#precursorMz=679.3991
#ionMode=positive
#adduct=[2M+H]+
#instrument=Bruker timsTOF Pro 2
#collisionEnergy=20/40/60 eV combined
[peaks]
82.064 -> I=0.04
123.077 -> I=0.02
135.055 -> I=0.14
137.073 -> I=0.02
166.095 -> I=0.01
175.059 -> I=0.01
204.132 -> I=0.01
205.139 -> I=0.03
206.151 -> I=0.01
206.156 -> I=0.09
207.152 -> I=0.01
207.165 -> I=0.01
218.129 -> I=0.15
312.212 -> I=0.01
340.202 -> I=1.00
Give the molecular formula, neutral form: C20H25N3O2. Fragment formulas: 340.202 C20H26N3O2+; 218.129 C12H16N3O+; 135.055 C7H7N2O+; 82.064 C5H8N+. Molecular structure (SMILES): CCc1ncncc1C(=O)N1CCC(Oc2ccc(C)c(C)c2)CC1.
